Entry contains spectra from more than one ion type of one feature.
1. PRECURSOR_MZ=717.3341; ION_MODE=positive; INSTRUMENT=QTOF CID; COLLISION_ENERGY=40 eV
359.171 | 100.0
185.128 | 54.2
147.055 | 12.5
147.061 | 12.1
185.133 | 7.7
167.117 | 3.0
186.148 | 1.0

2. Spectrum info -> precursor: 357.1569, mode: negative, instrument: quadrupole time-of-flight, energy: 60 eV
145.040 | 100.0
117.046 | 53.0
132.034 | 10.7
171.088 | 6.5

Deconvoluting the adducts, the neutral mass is 358.1634 from 717.3341 as [2M+H]+; 358.1642 from 357.1569 as [M-H]-.
Predicted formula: C18H22N4O4. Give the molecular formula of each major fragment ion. from the [2M+H]+ precursor, 359.171 C18H23N4O4+; 185.128 C9H17N2O2+; 167.117 C9H15N2O+; 147.055 C8H7N2O+. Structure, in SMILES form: CNC(=O)C12CCOCC1CN(C(=O)Cn1c(=O)[nH]c3ccccc31)C2.
